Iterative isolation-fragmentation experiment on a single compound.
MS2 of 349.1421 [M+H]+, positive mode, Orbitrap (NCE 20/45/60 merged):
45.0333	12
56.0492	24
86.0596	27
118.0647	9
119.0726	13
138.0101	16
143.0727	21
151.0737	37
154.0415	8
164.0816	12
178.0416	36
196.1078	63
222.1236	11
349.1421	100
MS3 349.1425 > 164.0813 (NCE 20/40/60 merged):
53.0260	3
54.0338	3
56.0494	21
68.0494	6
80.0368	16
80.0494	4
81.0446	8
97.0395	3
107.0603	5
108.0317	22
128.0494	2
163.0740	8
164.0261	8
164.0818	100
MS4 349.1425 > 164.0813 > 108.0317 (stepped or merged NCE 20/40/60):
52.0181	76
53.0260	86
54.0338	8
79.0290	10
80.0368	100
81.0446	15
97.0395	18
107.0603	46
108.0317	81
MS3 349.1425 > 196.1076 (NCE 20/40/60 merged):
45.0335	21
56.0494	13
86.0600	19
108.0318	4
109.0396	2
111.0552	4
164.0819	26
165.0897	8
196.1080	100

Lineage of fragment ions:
C17H22ClN4O2+ -(C9H12ClNO)-> C8H10N3O+ -(C3H6N)-> C5H4N2O+
C17H22ClN4O2+ -(C8H8ClN)-> C9H14N3O2+
1. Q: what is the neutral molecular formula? C17H21ClN4O2
2. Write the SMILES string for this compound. COCc1nc(OC)cc(N2CCN(c3cccc(Cl)c3)CC2)n1
